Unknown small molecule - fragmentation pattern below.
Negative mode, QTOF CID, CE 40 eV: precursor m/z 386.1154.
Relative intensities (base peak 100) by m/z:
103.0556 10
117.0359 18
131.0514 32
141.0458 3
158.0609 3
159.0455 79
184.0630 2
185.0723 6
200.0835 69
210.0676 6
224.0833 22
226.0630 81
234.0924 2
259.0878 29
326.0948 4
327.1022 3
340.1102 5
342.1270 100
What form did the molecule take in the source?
[M-H]-
Which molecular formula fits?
C22H17N3O4
SMILES:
Cc1cc(=O)[nH]c(-c2cccc(NC(=O)c3c(C)c4ccccc4oc3=O)c2)n1
